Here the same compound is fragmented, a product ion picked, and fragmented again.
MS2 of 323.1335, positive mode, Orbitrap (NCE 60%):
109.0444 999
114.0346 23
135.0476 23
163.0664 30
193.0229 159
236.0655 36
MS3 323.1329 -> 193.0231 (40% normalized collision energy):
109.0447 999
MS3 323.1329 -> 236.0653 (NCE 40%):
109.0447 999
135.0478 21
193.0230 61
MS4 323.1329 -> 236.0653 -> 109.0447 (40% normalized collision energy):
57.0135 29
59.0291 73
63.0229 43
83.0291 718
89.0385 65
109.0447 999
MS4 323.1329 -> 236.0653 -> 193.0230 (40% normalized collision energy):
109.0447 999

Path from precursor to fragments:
C15H20FN4OS+ -(C6H14N2O)-> C9H6FN2S+
C15H20FN4OS+ -(C4H9NO)-> C11H11FN3S+ -(C4H5N3S)-> C7H6F+
C15H20FN4OS+ -(C4H9NO)-> C11H11FN3S+ -(C2H5N)-> C9H6FN2S+
adduct	[M+H]+
formula	C15H19FN4OS
smiles	c1(Cc2nnc(N(C)CC(=O)NC(C)C)s2)ccc(F)cc1
